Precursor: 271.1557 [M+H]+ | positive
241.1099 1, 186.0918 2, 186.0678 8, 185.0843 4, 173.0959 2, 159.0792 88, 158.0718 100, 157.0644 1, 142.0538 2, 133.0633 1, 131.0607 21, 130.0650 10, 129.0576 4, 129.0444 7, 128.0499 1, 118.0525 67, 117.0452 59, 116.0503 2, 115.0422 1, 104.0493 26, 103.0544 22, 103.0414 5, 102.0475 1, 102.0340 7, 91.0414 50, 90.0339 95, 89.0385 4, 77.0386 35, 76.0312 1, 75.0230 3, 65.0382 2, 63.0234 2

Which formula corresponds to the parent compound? C15H18N4O. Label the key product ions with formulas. 159.0792 C11H11O+; 158.0718 C9H8N3+; 91.0414 C6H5N+; 90.0339 C6H4N+; 77.0386 C6H5+. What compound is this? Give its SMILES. CC1(C)CC1NC(=O)c1ccc(-c2nnc(C)[nH]2)cc1. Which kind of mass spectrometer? Bruker timsTOF Pro 2. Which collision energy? 60 eV. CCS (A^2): 168.0.
